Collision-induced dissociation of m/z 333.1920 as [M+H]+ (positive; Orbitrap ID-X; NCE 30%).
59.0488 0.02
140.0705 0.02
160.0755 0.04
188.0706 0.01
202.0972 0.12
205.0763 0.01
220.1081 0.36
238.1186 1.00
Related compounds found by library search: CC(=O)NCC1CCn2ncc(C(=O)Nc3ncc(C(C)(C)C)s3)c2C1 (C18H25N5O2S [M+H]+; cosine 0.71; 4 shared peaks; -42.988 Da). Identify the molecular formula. C17H24N4O3. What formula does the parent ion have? C17H25N4O3+. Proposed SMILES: CC(=O)NCC1CCn2ncc(C(=O)N3CCOCC34CC4)c2C1.
